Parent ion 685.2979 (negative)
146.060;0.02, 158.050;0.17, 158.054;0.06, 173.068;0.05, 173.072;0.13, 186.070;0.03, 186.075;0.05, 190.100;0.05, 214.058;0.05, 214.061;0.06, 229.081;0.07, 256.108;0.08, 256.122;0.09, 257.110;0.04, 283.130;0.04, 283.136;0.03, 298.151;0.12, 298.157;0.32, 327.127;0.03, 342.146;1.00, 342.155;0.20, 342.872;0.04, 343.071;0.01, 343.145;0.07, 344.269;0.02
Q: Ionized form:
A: [2M-H]-
Q: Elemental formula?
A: C18H21N3O4
Q: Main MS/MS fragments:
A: 342.146 C18H20N3O4-; 298.157 C17H20N3O2-; 256.108 C14H14N3O2-; 214.061 C11H8N3O2-; 173.072 C10H9N2O-
Q: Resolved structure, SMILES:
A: COc1ccc(-n2ccc(CNC(=O)C3CCC(C(=O)O)C3)n2)cc1
Q: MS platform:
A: Bruker timsTOF Pro 2
Q: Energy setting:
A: 60 eV
Q: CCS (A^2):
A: 254.7
